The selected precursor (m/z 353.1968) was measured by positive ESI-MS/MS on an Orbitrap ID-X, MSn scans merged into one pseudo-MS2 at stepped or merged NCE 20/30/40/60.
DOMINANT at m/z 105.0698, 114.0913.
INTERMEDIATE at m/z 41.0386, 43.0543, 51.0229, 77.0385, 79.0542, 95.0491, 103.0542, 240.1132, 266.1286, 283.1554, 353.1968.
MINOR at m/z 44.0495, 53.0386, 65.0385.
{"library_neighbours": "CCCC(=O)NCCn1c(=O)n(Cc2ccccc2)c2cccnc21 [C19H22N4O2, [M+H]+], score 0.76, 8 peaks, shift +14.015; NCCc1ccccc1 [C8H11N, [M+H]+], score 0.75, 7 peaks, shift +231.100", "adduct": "[M+H]+", "formula": "C20H24N4O2", "precursor_ion": "C20H25N4O2+", "smiles": "Cc1cccc(Cn2c(=O)n(CCNC(=O)C(C)C)c3ncccc32)c1", "name": "2-METHYL-N-(2-{1-[(3-METHYLPHENYL)METHYL]-2-OXO-1H,2H,3H-IMIDAZO[4,5-B]PYRIDIN-3-YL}ETHYL)PROPANAMIDE"}
